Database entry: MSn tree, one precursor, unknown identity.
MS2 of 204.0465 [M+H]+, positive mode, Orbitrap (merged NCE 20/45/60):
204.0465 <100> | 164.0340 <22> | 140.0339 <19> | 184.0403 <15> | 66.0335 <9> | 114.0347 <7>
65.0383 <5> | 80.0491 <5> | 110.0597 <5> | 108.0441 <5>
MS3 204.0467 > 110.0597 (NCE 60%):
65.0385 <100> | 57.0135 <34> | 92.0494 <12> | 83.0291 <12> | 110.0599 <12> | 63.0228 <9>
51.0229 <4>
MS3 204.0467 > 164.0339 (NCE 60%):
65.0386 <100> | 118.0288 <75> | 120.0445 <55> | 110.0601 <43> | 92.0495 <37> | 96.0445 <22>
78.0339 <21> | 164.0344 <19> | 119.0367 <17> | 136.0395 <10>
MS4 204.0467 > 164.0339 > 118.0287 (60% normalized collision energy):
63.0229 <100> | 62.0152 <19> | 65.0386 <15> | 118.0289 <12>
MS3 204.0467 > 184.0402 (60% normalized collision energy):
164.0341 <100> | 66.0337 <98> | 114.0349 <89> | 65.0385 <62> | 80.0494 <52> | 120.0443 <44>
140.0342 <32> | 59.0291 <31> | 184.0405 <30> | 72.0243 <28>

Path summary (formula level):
C8H8F2NO3+ -(C2F2O2)-> C6H8NO+
C8H8F2NO3+ -(F2H2)-> C8H6NO3+ -(CH2O2)-> C7H4NO+
C8H8F2NO3+ -(FH)-> C8H7FNO3+
Formula	C8H7F2NO3
Smiles	C(=O)(O)c1ccn(CC(F)F)c(=O)c1
